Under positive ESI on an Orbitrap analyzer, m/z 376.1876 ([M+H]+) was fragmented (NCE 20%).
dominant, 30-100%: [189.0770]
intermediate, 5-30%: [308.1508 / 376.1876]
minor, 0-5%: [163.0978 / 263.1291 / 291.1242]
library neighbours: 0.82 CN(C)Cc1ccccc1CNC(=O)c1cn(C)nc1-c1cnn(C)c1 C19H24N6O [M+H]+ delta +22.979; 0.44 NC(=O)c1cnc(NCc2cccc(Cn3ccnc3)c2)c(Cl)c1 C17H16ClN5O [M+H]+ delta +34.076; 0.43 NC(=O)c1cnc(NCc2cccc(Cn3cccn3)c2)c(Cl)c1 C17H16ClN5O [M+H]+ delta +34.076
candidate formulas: C20H21N7O (-1.2 ppm), C17H30FN3OS2 (-3.0 ppm), C13H27F2N3O7 (-3.7 ppm), C14H26ClN7O3 (+4.7 ppm); 35 CHNOPSFCl formulas within 5 ppm
formula: C20H21N7O
smiles: Cn1cc(-c2nn(C)cc2C(=O)NCc2cccc(Cn3cccn3)c2)cn1
